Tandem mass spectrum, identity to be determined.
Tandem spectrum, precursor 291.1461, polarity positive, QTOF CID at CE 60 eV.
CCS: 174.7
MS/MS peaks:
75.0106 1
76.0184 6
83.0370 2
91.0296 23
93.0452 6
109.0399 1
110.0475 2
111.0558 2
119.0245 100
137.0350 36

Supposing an [M+H]+ ion, M works out to 291.1461 - 1.0073 = 290.1388 Da.
19 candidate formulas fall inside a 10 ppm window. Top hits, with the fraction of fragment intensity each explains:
C14H18N4O3 +3.2 ppm, 100%
C12H15FN8 -5.3 ppm, 80%
C14H18F4N2 -6.2 ppm, 76%
A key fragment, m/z 137.0350, matches C6H5N2O2+ derived from C14H18N4O3 and has no counterpart in C12H15FN8.
Fragments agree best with C14H18N4O3, which has 8 rings plus double bonds and a +3.2 ppm error.
My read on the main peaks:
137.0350 C6H5N2O2+, loss of C8H14N2O
119.0245 C6H3N2O+, loss of C8H16N2O2
93.0452 C5H5N2+, loss of C9H14N2O3
91.0296 C5H3N2+, loss of C9H16N2O3
76.0184 C5H2N+, loss of C9H17N3O3
Cleavage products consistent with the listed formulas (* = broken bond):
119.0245 *C(=O)Nc1ccc(*)nc1
93.0452 *Nc1ccc(*)nc1
91.0296 *Nc1ccc(*)nc1
76.0184 *c1ccc(*)nc1
Record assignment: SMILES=CCOc1ccc(NC(=O)Nc2c(C)noc2CC)cn1; formula=C14H18N4O3
